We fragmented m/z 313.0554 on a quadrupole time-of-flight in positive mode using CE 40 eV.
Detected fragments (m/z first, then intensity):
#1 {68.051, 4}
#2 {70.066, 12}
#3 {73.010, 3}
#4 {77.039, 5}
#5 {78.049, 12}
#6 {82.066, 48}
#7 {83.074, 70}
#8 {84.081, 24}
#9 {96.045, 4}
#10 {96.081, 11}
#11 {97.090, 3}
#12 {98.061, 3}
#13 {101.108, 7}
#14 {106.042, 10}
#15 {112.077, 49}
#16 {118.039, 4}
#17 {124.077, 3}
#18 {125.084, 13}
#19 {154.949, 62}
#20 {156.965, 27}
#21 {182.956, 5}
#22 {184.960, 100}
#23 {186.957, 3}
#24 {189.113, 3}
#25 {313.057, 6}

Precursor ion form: [M+H]+. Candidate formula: C13H17BrN2O2. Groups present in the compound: amide; primary amine; benzene ring; pyrrolidine; aryl bromide. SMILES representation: NCC1CCN(C(=O)COc2cccc(Br)c2)C1.
